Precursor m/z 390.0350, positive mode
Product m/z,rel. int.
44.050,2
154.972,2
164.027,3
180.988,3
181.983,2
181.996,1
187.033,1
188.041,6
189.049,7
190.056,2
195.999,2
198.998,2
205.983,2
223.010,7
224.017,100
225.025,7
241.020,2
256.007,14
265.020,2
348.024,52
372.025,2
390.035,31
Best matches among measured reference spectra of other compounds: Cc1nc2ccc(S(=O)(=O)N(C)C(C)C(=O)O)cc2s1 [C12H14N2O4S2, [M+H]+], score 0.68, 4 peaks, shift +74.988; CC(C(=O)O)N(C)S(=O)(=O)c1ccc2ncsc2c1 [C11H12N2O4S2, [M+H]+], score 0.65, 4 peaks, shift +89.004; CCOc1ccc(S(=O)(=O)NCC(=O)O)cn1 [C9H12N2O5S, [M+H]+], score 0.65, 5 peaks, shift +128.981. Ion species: [M+H]+. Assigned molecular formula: C14H16ClN3O4S2. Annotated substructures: amide, alcohol, sulfonamide, benzene ring, thiazole, aryl chloride. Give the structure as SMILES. CC(=O)Nc1nc(C)c(-c2ccc(Cl)c(S(=O)(=O)NCCO)c2)s1. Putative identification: PIK-93. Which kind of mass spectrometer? Orbitrap ID-X. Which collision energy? NCE 20/30/45/60 merged.
